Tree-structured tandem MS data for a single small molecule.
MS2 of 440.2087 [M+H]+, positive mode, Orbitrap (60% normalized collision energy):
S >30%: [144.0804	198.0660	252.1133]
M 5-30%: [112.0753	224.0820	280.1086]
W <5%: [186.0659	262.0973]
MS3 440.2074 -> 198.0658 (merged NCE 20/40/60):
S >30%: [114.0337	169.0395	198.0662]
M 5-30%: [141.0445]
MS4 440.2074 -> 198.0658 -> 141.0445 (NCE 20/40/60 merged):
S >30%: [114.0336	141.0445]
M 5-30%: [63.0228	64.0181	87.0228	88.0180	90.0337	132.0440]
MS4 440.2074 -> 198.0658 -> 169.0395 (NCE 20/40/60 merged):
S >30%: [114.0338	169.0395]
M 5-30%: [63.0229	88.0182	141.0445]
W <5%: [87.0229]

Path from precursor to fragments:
C26H26N5O2+ -(C15H18N2O)-> C11H8N3O+ -(C2H3NO)-> C9H5N2+
C26H26N5O2+ -(C15H18N2O)-> C11H8N3O+ -(CH3N)-> C10H5N2O+
1. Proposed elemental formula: C26H25N5O2
2. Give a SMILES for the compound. O=C(NCCc1c[nH]c2ccccc12)C1CCN(c2ncnc3c2oc2ccccc23)CC1
